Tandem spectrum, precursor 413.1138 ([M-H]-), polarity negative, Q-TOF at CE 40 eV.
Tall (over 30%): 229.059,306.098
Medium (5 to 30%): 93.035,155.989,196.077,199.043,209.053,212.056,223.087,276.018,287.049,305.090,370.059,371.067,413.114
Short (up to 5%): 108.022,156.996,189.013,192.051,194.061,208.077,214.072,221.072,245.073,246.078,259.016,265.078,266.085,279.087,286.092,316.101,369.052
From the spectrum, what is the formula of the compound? C19H21F3N2O3S
What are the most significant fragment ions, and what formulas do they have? 287.049 C14H11N2O3S-, 199.043 C9H11O3S-, 155.989 C6H4O3S-, 93.035 C6H5O-
What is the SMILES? CC(C)Oc1ccc(S(=O)(=O)Nc2cccc3c2CN(CC(F)(F)F)C3)cc1
